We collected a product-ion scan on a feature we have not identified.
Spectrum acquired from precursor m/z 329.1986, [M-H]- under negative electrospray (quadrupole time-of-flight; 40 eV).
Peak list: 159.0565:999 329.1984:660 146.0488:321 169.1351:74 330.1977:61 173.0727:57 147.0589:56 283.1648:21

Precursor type [M-H]-; M(neutral) = 329.1986 + 1.0073 = 330.2059 Da.
Q: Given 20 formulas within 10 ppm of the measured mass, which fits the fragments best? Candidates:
C18H26N4O2 +0.9 ppm, 91%
C13H27ClN8 +3.5 ppm, 87%
C14H22N10 +9.0 ppm, 63%
Most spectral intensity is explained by C18H26N4O2; it sits at +0.9 ppm with RDBE 8.
Reading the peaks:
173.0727 C10H9N2O-, loss of C8H16N2O
169.1351 C9H17N2O-, loss of C9H8N2O
159.0565 C9H7N2O-, loss of C9H18N2O
146.0488 C8H6N2O-, loss of C10H19N2O
Final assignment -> 5-{4-[2-(aminomethyl)-3-methylpiperidin-1-yl]-4-oxobutyl}-2,3-dihydro-1H-1,3-benzodiazol-2-one, C18H26N4O2, CC1CCCN(C(=O)CCCc2ccc3[nH]c(=O)[nH]c3c2)C1CN
